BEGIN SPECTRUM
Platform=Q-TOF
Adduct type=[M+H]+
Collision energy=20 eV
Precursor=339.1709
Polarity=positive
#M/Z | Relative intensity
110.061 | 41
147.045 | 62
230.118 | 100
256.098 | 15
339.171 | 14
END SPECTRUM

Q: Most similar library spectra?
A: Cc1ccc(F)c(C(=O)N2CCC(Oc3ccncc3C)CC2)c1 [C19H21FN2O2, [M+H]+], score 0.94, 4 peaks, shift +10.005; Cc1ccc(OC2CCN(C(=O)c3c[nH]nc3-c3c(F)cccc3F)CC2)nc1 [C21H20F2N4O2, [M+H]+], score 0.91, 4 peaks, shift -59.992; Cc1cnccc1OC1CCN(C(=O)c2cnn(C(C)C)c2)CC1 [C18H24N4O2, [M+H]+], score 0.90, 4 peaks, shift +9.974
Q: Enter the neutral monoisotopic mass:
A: 338.1630
Q: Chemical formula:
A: C20H22N2O3
Q: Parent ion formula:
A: C20H23N2O3+
Q: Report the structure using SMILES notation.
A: Cc1cnccc1OC1CCN(C(=O)c2ccc3c(c2)COC3)CC1
